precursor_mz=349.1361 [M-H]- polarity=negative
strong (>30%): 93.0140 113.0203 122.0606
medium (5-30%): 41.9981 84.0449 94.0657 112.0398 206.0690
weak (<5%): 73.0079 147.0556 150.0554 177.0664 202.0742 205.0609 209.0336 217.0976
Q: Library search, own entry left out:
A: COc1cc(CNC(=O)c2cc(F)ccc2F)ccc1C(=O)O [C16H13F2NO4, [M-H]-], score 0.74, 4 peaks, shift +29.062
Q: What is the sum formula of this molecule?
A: C18H20F2N2O3
Q: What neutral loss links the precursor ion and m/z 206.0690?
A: C8H9F2
Q: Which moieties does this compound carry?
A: amide; alcohol; benzene ring; pyridine; aryl fluoride
Q: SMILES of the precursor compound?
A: CCc1cc(C(=O)NC(CC)C(O)c2c(F)cccc2F)cc(=O)[nH]1
Q: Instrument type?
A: Orbitrap ID-X
Q: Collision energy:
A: NCE 60
